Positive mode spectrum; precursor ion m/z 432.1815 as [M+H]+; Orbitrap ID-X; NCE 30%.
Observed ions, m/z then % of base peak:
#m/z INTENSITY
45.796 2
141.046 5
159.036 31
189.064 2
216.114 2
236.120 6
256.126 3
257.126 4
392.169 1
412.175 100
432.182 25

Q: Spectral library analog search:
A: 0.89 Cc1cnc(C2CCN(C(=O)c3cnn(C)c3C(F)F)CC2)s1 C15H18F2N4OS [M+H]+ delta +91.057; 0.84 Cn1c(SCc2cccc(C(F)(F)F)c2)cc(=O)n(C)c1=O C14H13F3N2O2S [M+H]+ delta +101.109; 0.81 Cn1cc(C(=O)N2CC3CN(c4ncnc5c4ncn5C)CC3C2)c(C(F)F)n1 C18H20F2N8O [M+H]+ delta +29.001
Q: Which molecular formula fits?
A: C19H22F5N5O
Q: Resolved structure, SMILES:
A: CN(CC1CCN(C(=O)c2cn(C)nc2C(F)F)CC1)c1cc(C(F)(F)F)ccn1
